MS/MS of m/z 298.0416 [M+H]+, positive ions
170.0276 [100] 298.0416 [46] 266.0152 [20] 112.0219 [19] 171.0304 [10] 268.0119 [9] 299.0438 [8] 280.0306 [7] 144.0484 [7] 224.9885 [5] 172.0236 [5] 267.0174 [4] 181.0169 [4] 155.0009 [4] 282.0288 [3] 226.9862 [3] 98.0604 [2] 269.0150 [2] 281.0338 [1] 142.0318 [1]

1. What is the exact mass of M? 297.0339
2. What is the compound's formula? C12H12ClN3O2S
3. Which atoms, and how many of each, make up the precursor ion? C12H13ClN3O2S+
4. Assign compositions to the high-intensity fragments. 280.0306 C12H11ClN3OS+; 266.0152 C11H9ClN3OS+; 170.0276 C7H8NO2S+; 155.0009 C6H4ClN2O+; 144.0484 C6H10NOS+; 112.0219 C5H6NS+
5. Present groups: amide, methoxy, pyridine, thiazole, aryl chloride
6. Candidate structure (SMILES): COCc1nc(C)c(C(=O)Nc2ncccc2Cl)s1
7. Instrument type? Bruker timsTOF Pro 2
8. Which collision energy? 20 eV
9. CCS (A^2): 163.6
